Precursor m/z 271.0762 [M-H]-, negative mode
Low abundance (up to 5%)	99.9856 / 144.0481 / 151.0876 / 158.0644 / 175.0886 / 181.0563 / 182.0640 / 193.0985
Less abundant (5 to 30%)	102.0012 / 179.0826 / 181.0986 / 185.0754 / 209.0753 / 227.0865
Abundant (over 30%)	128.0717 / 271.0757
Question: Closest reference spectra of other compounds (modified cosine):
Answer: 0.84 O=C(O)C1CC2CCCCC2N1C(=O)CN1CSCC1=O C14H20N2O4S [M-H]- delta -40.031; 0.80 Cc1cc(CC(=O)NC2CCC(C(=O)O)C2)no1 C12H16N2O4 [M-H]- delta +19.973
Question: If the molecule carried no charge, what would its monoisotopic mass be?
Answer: 272.0831
Question: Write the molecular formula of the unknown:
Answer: C11H16N2O4S
Question: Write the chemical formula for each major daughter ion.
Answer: 227.0865 C10H15N2O2S-; 209.0753 C10H13N2OS-; 185.0754 C8H13N2OS-; 181.0986 C9H13N2O2-; 179.0826 C9H11N2O2-; 151.0876 C8H11N2O-; 128.0717 C6H10NO2-; 102.0012 C3H4NOS-
Question: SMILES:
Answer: CC1(C(=O)O)CCCN1C(=O)CN1CSCC1=O
Question: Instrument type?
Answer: Bruker timsTOF Pro 2
Question: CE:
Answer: 20/40/60 eV combined
Question: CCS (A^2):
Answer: 161.1
